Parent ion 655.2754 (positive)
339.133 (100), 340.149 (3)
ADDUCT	[2M+Na]+
NEUTRAL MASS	316.1423
FORMULA	C17H20N2O4
PRECURSOR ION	C34H40N4NaO8+
GROUPS	amide, benzene ring
SMILES	CCC1CN(C(=O)COCc2cc(C)on2)c2ccccc2O1
NAME	1-(2-ethyl-3,4-dihydro-2H-1,4-benzoxazin-4-yl)-2-[(5-methyl-1,2-oxazol-3-yl)methoxy]ethan-1-one
INSTRUMENT	Bruker timsTOF Pro 2
COLLISION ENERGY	20/40/60 eV combined
CCS	245.4
